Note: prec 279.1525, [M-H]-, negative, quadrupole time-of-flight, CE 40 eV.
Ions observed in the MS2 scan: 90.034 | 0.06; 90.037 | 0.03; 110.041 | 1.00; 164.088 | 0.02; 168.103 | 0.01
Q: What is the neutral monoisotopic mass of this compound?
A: 280.1587
Q: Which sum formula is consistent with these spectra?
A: C15H21FN2O2
Q: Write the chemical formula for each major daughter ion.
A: 110.041 C6H5FN-; 90.034 C6H4N-
Q: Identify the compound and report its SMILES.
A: CC(C)(CO)NC(=O)C1CCN(c2ccccc2F)C1
